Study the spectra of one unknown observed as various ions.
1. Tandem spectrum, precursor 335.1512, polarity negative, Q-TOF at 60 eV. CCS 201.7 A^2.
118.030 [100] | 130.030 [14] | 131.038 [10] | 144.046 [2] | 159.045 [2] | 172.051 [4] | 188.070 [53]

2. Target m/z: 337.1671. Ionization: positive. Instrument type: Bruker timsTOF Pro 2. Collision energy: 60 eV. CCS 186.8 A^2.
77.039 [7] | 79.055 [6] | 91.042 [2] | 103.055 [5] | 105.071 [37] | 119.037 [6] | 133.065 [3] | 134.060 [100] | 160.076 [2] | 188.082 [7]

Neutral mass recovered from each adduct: 336.1585 from 335.1512 as [M-H]-; 336.1598 from 337.1671 as [M+H]+.
formula	C19H20N4O2
fragments	from the [M-H]- precursor, 172.051 C9H6N3O-; 130.030 C8H4NO-
smiles	COc1ccc(-c2nc(CNC(=O)Cc3ccccc3C)n[nH]2)cc1
